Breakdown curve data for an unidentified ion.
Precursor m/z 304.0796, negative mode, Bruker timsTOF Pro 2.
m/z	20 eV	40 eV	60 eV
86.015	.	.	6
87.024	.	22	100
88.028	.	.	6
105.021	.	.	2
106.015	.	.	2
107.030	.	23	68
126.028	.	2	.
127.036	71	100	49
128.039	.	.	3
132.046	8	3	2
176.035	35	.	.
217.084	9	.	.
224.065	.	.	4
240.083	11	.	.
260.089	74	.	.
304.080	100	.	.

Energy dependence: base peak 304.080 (C16H12F2NO3-) at low CE -> 87.024 (C7H3-) at high CE.
Q: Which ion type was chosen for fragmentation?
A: [M-H]-
Q: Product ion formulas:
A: 260.089 C15H12F2NO-; 240.083 C15H11FNO-; 176.035 C9H6NO3-; 127.036 C7H5F2-; 107.030 C7H4F-; 87.024 C7H3-
Q: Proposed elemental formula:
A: C16H13F2NO3
Q: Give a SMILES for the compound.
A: O=C(Cc1ccc(F)c(F)c1)NCc1cccc(C(=O)O)c1
Q: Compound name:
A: 3-{[2-(3,4-difluorophenyl)acetamido]methyl}benzoic acid
